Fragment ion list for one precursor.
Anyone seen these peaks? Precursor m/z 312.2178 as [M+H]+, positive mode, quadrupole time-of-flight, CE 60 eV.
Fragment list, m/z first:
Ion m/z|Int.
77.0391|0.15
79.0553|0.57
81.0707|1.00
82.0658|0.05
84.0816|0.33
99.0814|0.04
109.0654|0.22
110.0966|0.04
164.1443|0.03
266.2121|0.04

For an [M+H]+ ion, the uncharged species has mass 312.2178 - 1.0073 = 311.2105 Da.
Q: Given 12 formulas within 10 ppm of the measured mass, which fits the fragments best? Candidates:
C18H25N5 -1.5 ppm, 97%
C17H29NO4 +2.8 ppm, 100%
C15H26FN5O -5.2 ppm, 100%
C18H30FNS +7.1 ppm, 88%
C17H30ClN3 -7.4 ppm, 97%
Fragment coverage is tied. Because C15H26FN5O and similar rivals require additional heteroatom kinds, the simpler C17H29NO4 is chosen (+2.8 ppm; RDBE 4).
Peak-by-peak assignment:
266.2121 C16H28NO2+, loss of CH2O2
109.0654 C7H9O+, loss of C10H21NO3
84.0816 C5H10N+, loss of C12H20O4; tetrahydropyridinium (piperidine type)
82.0658 C5H8N+, loss of C12H22O4
81.0707 C6H9+, loss of C11H21NO4
79.0553 C6H7+, loss of C11H23NO4
77.0391 C6H5+, loss of C11H25NO4
Annotation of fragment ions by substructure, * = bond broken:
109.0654 *C(=O)C1(*)CCCCC1
84.0816 *C1CCN(*)CC1
82.0658 *C1CCN(*)CC1
81.0707 *C1(*)CCCCC1
Structure: C1(OCC2CCOC2)CCN(C(=O)C2(O)CCCCC2)CC1 (C17H29NO4).
Closely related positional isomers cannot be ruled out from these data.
